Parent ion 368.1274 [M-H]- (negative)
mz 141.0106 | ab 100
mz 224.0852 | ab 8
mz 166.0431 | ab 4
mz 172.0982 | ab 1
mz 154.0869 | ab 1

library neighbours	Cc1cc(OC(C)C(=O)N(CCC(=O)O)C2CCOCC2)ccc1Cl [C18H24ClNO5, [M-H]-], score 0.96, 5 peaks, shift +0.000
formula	C18H24ClNO5
smiles	Cc1cc(Cl)ccc1OC(C)C(=O)N(CCC(=O)O)C1CCOCC1
instrument	Bruker timsTOF Pro 2
collision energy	40 eV
ccs	190.6
